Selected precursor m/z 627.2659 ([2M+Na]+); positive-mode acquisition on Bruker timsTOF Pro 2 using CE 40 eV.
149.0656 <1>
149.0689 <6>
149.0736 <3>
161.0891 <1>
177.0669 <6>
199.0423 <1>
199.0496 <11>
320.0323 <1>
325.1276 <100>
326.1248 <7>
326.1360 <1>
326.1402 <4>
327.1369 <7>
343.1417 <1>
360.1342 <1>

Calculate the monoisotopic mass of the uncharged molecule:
302.1379
From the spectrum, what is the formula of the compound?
C15H18N4O3
Parent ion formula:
C30H36N8NaO6+
Major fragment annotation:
325.1276 C15H18N4NaO3+, 149.0689 C6H10N2NaO+
List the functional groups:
aniline nitrogen, benzene ring
Connectivity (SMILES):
CCCCc1nc(CNc2ccc3oc(=O)n(C)c3c2)no1
